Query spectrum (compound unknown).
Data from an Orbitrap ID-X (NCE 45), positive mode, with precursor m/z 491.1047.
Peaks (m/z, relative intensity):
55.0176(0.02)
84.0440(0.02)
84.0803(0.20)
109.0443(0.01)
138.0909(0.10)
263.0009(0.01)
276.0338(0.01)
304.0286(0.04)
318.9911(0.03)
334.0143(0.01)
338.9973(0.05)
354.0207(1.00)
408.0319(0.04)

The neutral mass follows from [M+H]+ as 491.1047 - 1.0073 = 490.0974 Da.
Candidates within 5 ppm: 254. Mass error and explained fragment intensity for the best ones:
C23H21Cl2FN4O3 -0.1 ppm, 98%
C16H14F4N8O6 +0.4 ppm, 100%
C26H16F2N2O6 -0.4 ppm, 100%
Fragment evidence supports C23H21Cl2FN4O3 and C16H14F4N8O6 equally; accepted formula C23H21Cl2FN4O3 at -0.1 ppm with RDBE 14.
Diagnostic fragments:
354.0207 C15H11Cl2FN3O2+, loss of C8H11NO
304.0286 C14H8ClFN3O2+, loss of C9H14ClNO
138.0909 C8H12NO+, loss of C15H10Cl2FN3O2
84.0803 C5H10N+, loss of C18H12Cl2FN3O3; tetrahydropyridinium (piperidine type)
Which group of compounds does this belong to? Diazanaphthalenes / Benzodiazines
Solution: Poziotinib (C23H21Cl2FN4O3), SMILES C=CC(=O)N1CCC(Oc2cc3c(Nc4ccc(Cl)c(Cl)c4F)ncnc3cc2OC)CC1.
